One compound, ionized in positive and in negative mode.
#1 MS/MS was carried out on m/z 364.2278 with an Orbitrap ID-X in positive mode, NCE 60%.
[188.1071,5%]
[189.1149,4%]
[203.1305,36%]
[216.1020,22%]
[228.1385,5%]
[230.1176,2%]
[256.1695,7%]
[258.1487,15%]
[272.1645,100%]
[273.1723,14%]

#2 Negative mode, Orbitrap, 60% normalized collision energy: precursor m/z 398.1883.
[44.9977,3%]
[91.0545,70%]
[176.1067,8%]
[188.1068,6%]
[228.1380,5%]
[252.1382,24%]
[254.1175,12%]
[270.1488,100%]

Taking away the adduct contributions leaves 363.2205 from 364.2278 as [M+H]+; 363.2189 from 398.1883 as [M+Cl]-.
Formula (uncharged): C24H29NO2. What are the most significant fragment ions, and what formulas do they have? from the [M+H]+ precursor, 273.1723 C17H23NO2+, 272.1645 C17H22NO2+, 258.1487 C16H20NO2+, 216.1020 C13H14NO2+, 203.1305 C13H17NO+. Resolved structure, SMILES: CC1(C)CC(=O)C2=C(C1)NC1=C(C(=O)CC(C)(C)C1)C2Cc1ccccc1.
